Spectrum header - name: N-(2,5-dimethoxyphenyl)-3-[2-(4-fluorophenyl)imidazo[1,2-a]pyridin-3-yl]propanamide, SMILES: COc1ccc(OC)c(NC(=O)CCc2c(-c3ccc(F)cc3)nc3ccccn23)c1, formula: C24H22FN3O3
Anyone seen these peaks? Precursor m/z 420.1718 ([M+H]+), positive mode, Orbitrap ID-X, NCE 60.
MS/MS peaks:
225.0825;100[C14H10FN2+] 267.0931;29[C16H12FN2O+] 239.0981;27[C15H12FN2+] 390.1249;22[C22H17FN3O3+] 139.0629;4[C7H9NO2+] 226.0904;4[C14H11FN2+] 296.0730;2
